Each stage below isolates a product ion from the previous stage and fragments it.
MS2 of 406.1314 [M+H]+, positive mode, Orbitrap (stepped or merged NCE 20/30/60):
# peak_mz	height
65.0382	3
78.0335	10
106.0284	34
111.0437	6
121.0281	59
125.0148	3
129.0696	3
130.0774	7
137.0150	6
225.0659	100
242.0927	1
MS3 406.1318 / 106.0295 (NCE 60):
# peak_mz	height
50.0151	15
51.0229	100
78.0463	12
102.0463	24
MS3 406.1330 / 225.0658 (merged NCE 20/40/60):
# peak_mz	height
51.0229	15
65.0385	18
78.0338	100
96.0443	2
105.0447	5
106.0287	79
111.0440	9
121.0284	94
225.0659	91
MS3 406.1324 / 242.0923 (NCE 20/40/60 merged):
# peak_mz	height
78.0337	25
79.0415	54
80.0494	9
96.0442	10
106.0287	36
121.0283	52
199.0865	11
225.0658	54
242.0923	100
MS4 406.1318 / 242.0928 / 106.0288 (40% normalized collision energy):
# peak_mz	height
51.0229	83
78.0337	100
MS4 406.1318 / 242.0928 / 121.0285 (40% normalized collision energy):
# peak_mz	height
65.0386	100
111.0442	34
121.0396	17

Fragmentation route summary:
C23H21ClN3O2+, minus C17H17ClN2O gives C6H4NO+
C23H21ClN3O2+, minus C10H12ClN gives C13H9N2O2+
C23H21ClN3O2+, minus C10H9Cl gives C13H12N3O2+, minus C7H8N2O gives C6H4NO+
- Determine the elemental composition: C23H20ClN3O2
- Best-matching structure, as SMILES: O=C(NCC1(c2ccc(Cl)cc2)CC1)c1ccc(NC(=O)c2ccncc2)cc1
